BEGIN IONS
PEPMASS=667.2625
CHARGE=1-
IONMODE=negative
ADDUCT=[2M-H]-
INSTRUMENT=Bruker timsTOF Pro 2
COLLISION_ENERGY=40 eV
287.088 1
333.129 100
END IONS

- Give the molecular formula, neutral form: C17H22N2O3S
- Proposed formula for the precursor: C34H43N4O6S2-
- Number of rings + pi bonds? 8
